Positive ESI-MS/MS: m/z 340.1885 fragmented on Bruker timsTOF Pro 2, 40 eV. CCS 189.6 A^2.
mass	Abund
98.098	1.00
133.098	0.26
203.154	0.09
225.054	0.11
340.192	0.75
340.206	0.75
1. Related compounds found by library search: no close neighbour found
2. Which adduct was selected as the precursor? [M+Na]+
3. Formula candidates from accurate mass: C19H27NO3 (+0.6 ppm), C13H28N5O2P (+3.8 ppm), C17H26F3NO (+8.3 ppm), C15H23N7O (+9.1 ppm); 12 CHNOPSFCl formulas within 10 ppm
4. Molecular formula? C19H27NO3
5. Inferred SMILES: CCOC1(C)CCN(C(=O)C2COc3cc(C)c(C)cc32)CC1
